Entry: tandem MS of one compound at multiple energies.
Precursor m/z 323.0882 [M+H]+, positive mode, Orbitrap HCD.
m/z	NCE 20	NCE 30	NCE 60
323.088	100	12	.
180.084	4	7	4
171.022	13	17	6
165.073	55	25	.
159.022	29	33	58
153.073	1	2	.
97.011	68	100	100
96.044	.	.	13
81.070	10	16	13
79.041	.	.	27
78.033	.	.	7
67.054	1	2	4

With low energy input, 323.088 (C15H19N2O2S2+) is the prominent product ion; with high energy input, 97.011 (C5H5S+) is.
Formula: C15H18N2O2S2
Smiles: O=S(=O)(NCC1(c2ccsc2)CCCC1)c1cccnc1
